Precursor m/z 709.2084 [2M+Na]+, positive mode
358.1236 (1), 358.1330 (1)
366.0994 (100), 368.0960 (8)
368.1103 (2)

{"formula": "C15H21NO6S", "fragments": "366.0994 C15H21NNaO6S+", "instrument": "Bruker timsTOF Pro 2", "collision_energy": "20 eV", "ccs": "258.6"}
